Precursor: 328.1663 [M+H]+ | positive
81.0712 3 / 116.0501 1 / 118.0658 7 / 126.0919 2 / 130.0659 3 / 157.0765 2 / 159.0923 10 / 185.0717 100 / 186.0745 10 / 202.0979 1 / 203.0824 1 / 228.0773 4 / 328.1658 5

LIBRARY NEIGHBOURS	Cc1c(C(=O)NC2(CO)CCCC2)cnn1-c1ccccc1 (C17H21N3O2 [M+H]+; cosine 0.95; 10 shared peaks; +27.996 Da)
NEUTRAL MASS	327.1583
CANDIDATE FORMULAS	C13H24F3N3OS (-0.6 ppm), C15H22FN3O4 (-1.3 ppm), C18H21N3O3 (+2.2 ppm), C9H26N7O2PS (-4.9 ppm), C14H27ClFNO4 (-6.8 ppm); 36 CHNOPSFCl formulas within 10 ppm
FORMULA	C18H21N3O3
SMILES	Cc1c(C(=O)NC2CCCCC2C(=O)O)cnn1-c1ccccc1
INSTRUMENT	Bruker timsTOF Pro 2
COLLISION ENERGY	40 eV
CCS	184.9
